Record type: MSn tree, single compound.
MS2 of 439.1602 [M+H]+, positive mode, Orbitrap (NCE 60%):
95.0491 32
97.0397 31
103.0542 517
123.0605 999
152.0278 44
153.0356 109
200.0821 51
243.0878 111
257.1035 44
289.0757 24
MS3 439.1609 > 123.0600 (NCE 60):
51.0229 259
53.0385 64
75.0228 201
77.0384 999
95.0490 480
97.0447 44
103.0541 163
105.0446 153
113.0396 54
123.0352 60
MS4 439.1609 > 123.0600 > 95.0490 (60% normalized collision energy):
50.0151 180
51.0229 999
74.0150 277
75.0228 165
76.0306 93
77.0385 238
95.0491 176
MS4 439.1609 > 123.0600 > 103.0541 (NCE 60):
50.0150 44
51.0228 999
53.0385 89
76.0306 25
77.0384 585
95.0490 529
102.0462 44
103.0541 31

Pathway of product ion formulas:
C23H24FN4O2S+ -(C15H16N4O2S)-> C8H8F+ -(FH)-> C8H7+
Which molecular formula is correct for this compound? C23H23FN4O2S
Proposed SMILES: CC(NC(=O)c1ccc(Oc2nccnc2N2CCSCC2)cc1)c1ccc(F)cc1
